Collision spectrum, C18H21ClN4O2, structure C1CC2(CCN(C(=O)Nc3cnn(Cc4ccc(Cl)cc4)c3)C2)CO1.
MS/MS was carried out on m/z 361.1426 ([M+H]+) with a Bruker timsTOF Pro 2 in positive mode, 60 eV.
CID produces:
77.039|2
89.039|15
99.000|7
125.016|100
CCS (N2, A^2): 197.8
